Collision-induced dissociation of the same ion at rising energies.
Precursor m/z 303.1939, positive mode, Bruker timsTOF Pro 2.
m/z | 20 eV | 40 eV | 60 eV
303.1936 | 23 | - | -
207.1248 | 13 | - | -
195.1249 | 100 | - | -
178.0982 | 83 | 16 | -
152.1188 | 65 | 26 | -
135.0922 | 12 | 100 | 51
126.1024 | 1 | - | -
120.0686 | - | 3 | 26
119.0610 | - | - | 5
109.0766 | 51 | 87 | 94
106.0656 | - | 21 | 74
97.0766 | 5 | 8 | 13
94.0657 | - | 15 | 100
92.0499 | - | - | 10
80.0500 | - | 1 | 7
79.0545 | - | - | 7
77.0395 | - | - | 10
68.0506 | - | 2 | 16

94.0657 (C6H8N+) becomes the base peak at high energy, while 195.1249 (C9H15N4O+) holds that role at low energy.
Ion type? [M+H]+
Label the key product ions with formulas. 207.1248 C10H15N4O+; 195.1249 C9H15N4O+; 178.0982 C9H12N3O+; 152.1188 C8H14N3+; 135.0922 C8H11N2+; 120.0686 C7H8N2+; 109.0766 C6H9N2+; 106.0656 C7H8N+
Formula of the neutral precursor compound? C15H22N6O
Structure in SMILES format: Cc1n[nH]c(C)c1CNC(=O)NCc1cccc(N(C)C)n1
